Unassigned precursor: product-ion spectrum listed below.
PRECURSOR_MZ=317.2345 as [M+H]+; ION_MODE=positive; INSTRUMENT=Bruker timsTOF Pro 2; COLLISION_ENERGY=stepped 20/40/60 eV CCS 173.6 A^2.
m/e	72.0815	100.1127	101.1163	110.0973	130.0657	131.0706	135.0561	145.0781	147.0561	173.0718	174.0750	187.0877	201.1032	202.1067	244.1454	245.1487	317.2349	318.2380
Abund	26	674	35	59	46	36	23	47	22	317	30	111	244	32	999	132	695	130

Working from [M+H]+: M = 317.2345 - 1.0073 = 316.2272 Da.
10 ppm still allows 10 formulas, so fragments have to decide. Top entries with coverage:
C18H28N4O +2.9 ppm, 85%
C8H26F2N10O +4.1 ppm, 80%
C13H28F4N4 +7.0 ppm, 57%
Formula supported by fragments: C18H28N4O, +2.9 ppm, RDBE 7.
Main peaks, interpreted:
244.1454 C14H18N3O+, loss of diethylamine (C4H11N)
201.1032 C12H13N2O+, loss of C6H16N2
187.0877 C11H11N2O+, loss of C7H18N2
173.0718 C10H9N2O+, loss of C8H20N2
100.1127 C6H14N+, loss of C12H15N3O
Putative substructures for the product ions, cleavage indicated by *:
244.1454 *CCN1CCC(n2c(=O)[nH]c3ccccc32)CC1
201.1032 *CCC(CC*)n1c(=O)[nH]c2ccccc21
100.1127 *CCN(CC)CC
It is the C18H28N4O compound drawn as C(CN(CC)CC)N1CCC(n2c(=O)[nH]c3ccccc32)CC1.
